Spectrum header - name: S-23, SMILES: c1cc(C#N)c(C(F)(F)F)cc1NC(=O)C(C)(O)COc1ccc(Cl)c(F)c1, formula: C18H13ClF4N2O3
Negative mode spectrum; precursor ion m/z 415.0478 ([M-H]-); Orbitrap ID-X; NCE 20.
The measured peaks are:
144.9857, 100 C6H3ClFO-
185.0325, 4 C8H4F3N2-
241.0584, 12
269.0531, 12
415.0464, 22 C18H12ClF4N2O3-
